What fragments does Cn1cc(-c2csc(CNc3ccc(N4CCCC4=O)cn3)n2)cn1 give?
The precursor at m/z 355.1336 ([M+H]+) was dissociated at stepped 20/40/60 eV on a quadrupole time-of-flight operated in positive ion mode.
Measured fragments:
m/z 110.0062 | 31; 111.0139 | 44; 122.0717 | 27 "C6H8N3+"; 137.0170 | 30; 138.0250 | 1000; 166.0439 | 36 "C7H8N3S+"; 178.0439 | 711 "C8H8N3S+"; 180.0406 | 40; 190.0978 | 85 "C10H12N3O+"; 355.1341 | 480 "C17H19N6OS+".
